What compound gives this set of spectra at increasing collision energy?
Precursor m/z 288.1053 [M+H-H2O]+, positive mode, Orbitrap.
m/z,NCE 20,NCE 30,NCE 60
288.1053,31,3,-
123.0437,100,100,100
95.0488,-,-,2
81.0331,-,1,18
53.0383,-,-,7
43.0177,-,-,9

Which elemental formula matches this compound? C16H19NO3S
Any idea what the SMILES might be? Cc1cc(C(=O)NCC2(O)CCCc3sccc32)c(C)o1
